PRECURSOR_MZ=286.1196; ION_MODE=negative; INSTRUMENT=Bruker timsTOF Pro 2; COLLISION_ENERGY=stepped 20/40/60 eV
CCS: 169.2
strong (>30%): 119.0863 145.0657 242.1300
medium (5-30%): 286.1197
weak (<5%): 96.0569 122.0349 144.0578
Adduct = [M-H]-
Neutral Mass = 287.1270
Candidate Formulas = C15H17N3O3 (-0.4 ppm), C8H23ClN5O2P (-3.2 ppm), C13H22NO4P (-6.2 ppm), C11H13N9O (+9.0 ppm); 27 CHNOPSFCl formulas within 10 ppm
Formula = C15H17N3O3
Neutral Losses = CO2 (carbon dioxide) to 242.1300
Name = 2-{4-[2-(3,5-dimethylphenyl)acetamido]-1H-pyrazol-1-yl}acetic acid
Smiles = C(C(=O)O)n1cc(NC(=O)Cc2cc(C)cc(C)c2)cn1
